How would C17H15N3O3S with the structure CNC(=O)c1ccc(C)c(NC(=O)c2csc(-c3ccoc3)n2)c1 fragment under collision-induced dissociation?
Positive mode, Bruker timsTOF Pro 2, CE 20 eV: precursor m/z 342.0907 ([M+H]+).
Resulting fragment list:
m/z 105.070;3, 134.060;10 [C8H8NO+], 141.103;2, 147.092;19 [C9H11N2+], 147.117;4, 177.996;61 [C8H4NO2S+], 179.993;3, 183.113;7, 311.049;100 [C16H11N2O3S+], 313.048;7, 324.081;7 [C17H14N3O2S+], 342.091;15 [C17H16N3O3S+]
CCS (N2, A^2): 184.7
